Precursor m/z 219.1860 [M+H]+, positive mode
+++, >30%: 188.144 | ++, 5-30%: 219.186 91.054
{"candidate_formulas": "C14H22N2 (+1.9 ppm), C11H23FN2O (-3.3 ppm)", "formula": "C14H22N2", "precursor_ion": "C14H23N2+", "fragments": "188.144 C13H18N+; 91.054 C7H7+", "smiles": "CNC1CN(Cc2ccccc2)CCC1C", "name": "1-BENZYL-N,4-DIMETHYLPIPERIDIN-3-AMINE", "instrument": "Orbitrap ID-X", "collision_energy": "NCE 20"}
